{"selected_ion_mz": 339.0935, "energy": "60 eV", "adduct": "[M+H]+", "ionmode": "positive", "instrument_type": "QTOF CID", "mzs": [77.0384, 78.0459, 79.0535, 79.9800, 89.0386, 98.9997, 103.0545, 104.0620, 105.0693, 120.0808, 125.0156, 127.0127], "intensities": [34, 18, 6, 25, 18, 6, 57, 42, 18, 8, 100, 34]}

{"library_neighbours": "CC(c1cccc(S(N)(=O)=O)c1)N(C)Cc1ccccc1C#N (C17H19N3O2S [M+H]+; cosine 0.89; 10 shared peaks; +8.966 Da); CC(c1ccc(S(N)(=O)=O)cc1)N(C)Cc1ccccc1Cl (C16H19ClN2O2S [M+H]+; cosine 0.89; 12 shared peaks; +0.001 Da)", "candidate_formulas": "C9H19FO12 (+0.5 ppm), C16H19ClN2O2S (+1.9 ppm), C18H20Cl2O2 (+6.5 ppm), C9H13F3N8OS (-6.8 ppm); 102 CHNOPSFCl formulas within 10 ppm", "formula": "C16H19ClN2O2S", "fragments": "125.0156 C7H6Cl+; 104.0620 C8H8+; 103.0545 C8H7+", "diagnostic_ions": "125.0156 = chlorobenzyl, 77.0384 = phenyl", "smiles": "Clc1ccc(CN(C)C(C)c2cccc(S(N)(=O)=O)c2)cc1"}
